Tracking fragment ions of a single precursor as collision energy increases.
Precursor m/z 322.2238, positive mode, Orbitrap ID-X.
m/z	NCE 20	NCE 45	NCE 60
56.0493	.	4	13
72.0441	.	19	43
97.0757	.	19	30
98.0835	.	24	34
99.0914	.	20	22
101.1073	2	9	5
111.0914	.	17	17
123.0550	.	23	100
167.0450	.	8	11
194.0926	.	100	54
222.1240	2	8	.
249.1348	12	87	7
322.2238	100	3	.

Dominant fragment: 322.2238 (C16H28N5O2+) at low energy, 123.0550 (C6H7N2O+) at high energy.
adduct: [M+H]+
fragments: 249.1348 C12H17N4O2+; 194.0926 C9H12N3O2+; 123.0550 C6H7N2O+; 111.0914 C6H11N2+; 99.0914 C5H11N2+; 98.0835 C5H10N2+; 97.0757 C5H9N2+; 72.0441 C3H6NO+
formula: C16H27N5O2
smiles: Cc1cc(C(=O)N2CCN(C)CC2)nn1CC(=O)NCC(C)C
